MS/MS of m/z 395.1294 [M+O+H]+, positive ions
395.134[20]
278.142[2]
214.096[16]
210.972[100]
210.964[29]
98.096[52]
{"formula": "C18H23ClN4OS", "rdbe": "9", "smiles": "O=C(c1c[nH]nc1-c1ccc(Cl)s1)N1CCC(CN2CCCCC2)C1", "instrument": "Bruker timsTOF Pro 2", "collision_energy": "stepped 20/40/60 eV", "ccs": "185.2"}
